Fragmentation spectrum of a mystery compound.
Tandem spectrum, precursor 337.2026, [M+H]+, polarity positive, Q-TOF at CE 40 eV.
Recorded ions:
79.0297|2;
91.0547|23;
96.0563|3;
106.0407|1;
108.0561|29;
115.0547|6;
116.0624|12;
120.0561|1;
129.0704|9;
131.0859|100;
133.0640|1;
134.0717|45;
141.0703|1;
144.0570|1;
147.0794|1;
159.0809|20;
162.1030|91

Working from [M+H]+: M = 337.2026 - 1.0073 = 336.1953 Da.
Searched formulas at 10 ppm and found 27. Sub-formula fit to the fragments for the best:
C20H24N4O +0.9 ppm, 100%
C17H25FN4O2 -2.5 ppm, 100%
C13H21FN10 +5.5 ppm, 94%
C17H28N4OS -9.1 ppm, 100%
Rather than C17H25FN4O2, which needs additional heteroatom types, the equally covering C20H24N4O is selected (+0.9 ppm, RDBE 11).
Going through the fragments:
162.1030 C9H12N3+, loss of C11H13NO
159.0809 C11H11O+, loss of C9H14N4
134.0717 C7H8N3+, loss of C13H17NO
131.0859 C10H11+, loss of C10H14N4O
116.0624 C9H8+, loss of C11H17N4O
108.0561 C5H6N3+, loss of C15H19NO
91.0547 C7H7+, loss of C13H18N4O; benzyl/tropylium
Bond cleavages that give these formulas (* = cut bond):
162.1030 *C1CCCN(c2ncccn2)C1
159.0809 *C(=O)c1cc(C)ccc1C1CC1
131.0859 *c1cc(C)ccc1C1CC1
116.0624 *c1ccc(C2CC2)c(*)c1
Candidate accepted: Cc1ccc(C2CC2)c(C(=O)NC2CCCN(c3ncccn3)C2)c1, C20H24N4O.
